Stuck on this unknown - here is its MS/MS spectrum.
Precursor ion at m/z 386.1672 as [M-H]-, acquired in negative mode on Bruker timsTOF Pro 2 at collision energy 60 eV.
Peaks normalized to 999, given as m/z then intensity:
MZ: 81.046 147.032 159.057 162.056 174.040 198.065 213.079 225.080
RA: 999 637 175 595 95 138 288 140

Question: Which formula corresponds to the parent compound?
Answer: C19H25N5O2S
Question: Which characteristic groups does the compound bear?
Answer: methoxy, aniline nitrogen, benzene ring, imidazole
Question: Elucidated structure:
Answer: COc1cc(OC)cc(C(Nc2nc(CC(C)C)ns2)c2nccn2C)c1
